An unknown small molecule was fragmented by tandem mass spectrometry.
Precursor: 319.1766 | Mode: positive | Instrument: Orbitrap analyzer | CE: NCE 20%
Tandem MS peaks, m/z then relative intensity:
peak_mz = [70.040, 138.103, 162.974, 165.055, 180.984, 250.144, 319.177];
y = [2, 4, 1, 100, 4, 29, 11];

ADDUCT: [M+H]+
FORMULA: C16H22N4O3
SMILES: COc1cc(OC)cc(C(=O)NC(Cn2nccn2)C(C)C)c1
